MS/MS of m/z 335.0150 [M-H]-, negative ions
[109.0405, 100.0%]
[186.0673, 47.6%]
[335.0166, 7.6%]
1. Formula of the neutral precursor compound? C13H13BrN4O2
2. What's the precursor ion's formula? C13H12BrN4O2-
3. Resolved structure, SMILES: Cc1ccc(=O)n(CCNC(=O)c2cncc(Br)c2)n1
4. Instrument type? Orbitrap ID-X
5. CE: 20% (normalized)
